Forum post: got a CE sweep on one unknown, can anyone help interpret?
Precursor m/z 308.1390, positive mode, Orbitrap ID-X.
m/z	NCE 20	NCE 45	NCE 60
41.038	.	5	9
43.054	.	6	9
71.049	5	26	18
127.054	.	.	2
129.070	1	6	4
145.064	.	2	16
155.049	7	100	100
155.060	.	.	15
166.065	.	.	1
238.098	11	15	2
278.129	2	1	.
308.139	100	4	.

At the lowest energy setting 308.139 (C18H18N3O2+) is the base peak; at the highest, 155.049 (C11H7O+) is.
Adduct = [M+H]+
Fragments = 238.098 C14H12N3O+; 155.049 C11H7O+; 71.049 C4H7O+
Formula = C18H17N3O2
Smiles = O=C(Nc1cnn(C2CCOC2)c1)c1cccc2ccccc12
